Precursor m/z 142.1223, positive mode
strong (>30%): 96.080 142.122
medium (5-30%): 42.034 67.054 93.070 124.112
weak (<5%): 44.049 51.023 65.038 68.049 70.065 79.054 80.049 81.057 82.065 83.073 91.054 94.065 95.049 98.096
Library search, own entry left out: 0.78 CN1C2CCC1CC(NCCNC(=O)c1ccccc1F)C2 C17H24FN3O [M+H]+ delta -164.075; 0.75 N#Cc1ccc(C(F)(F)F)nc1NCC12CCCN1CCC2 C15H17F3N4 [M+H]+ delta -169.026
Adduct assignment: [M+H]+
Provide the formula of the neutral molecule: C8H15NO
Can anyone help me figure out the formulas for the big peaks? 124.112 C8H14N+, 96.080 C6H10N+, 94.065 C6H8N+, 93.070 C7H9+, 91.054 C7H7+, 70.065 C4H8N+, 67.054 C5H7+, 42.034 C2H4N+
So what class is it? Tropane alkaloids
What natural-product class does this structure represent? Alkaloids / Ornithine alkaloids
Resolved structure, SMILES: CN1C2CCC1CC(O)C2
What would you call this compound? Tropine
From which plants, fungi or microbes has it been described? Duboisia myoporoides, Datura inoxia, Hyoscyamus albus, Datura stramonium, among others
MS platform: Orbitrap ID-X, MSn scans merged into one pseudo-MS2
Collision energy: NCE 20/40/45/60 merged
